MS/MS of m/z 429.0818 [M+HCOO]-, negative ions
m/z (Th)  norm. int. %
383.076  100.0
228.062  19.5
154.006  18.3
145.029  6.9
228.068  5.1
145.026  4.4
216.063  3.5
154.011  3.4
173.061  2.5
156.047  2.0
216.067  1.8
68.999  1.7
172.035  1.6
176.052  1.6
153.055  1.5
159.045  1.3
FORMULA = C18H16ClF3N2O2
SMILES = O=C(NCCC(=O)NCc1cccc(C(F)(F)F)c1)c1ccc(Cl)cc1
INSTRUMENT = Bruker timsTOF Pro 2
COLLISION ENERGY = 20/40/60 eV combined
CCS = 190.7
